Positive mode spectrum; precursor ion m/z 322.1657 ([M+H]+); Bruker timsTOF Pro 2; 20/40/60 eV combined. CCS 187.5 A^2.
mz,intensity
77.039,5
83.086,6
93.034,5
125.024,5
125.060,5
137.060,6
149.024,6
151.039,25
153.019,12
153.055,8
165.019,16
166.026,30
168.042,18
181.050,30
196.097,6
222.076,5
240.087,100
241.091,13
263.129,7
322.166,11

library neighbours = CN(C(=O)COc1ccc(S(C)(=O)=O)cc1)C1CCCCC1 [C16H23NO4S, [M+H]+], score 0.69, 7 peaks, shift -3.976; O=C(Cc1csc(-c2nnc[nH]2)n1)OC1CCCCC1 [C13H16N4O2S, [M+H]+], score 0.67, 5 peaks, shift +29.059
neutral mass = 321.1576
formula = C17H23NO5
smiles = CNC(=O)COc1ccc(C(=O)OC2CCCCC2)cc1OC
